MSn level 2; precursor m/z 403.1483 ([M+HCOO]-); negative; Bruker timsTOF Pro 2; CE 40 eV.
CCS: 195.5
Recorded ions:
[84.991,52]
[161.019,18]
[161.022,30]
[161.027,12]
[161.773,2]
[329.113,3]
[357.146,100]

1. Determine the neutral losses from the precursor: CH2O2 (formic acid from the adduct) to 357.146
2. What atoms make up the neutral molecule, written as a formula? C17H21F3N2O3
3. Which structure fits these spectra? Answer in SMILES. O=C(NC1CCN(C2CCOC2)CC1)c1ccc(OC(F)(F)F)cc1
4. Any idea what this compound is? N-[1-(oxolan-3-yl)piperidin-4-yl]-4-(trifluoromethoxy)benzamide
